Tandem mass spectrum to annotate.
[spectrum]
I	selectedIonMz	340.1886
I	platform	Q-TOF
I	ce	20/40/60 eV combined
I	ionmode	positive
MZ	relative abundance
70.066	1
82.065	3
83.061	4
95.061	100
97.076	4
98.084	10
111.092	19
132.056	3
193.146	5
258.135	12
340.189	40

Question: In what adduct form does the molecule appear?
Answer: [M+H]+
Question: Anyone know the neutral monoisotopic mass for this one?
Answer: 339.1808
Question: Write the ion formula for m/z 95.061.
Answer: C5H7N2+
Question: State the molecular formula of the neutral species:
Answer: C17H21N7O
Question: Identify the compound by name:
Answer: 1-[(1-methyl-1H-imidazol-2-yl)methyl]-4-{[3-(pyridin-3-yl)-1,2,4-oxadiazol-5-yl]methyl}piperazine
Question: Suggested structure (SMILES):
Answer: Cn1ccnc1CN1CCN(Cc2nc(-c3cccnc3)no2)CC1
